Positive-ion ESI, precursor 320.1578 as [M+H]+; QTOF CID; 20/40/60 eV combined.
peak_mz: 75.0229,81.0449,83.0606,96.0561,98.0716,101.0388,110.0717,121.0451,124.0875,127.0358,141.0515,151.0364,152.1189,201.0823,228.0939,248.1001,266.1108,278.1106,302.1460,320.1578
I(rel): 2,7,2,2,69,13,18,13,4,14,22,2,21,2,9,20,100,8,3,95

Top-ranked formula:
C17H19F2N3O
PRECURSOR_FORMULA:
C17H20F2N3O+
How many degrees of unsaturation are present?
9
Assigned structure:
Cc1cnn(CC2CC2)c1NC(=O)CCc1cc(F)ccc1F
